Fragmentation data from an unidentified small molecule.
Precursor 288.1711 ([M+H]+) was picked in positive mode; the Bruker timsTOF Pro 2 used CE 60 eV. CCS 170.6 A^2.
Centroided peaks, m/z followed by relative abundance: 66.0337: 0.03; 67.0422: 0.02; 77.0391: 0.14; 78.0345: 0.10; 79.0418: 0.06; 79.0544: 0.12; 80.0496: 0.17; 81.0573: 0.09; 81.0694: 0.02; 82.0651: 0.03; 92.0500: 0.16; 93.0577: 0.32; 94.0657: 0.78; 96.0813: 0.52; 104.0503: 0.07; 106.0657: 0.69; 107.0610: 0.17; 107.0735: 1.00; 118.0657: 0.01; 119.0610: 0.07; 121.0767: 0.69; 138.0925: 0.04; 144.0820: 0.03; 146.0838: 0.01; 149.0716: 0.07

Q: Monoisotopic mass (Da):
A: 287.1634
Q: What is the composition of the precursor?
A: C16H22N3O2+
Q: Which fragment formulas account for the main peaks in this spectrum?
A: 121.0767 C7H9N2+; 107.0735 C7H9N+; 106.0657 C7H8N+; 96.0813 C6H10N+; 94.0657 C6H8N+
Q: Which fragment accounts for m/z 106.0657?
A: C7H8N+
Q: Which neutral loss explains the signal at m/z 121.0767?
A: C9H13NO2
Q: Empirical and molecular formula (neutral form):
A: C16H21N3O2
Q: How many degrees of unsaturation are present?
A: 8
Q: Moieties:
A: amide, pyridine
Q: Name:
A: 2-(3,5-dimethyl-1,2-oxazol-4-yl)-2-methyl-N-[(3-methylpyridin-4-yl)methyl]propanamide
Q: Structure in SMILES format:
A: Cc1cnccc1CNC(=O)C(C)(C)c1c(C)noc1C
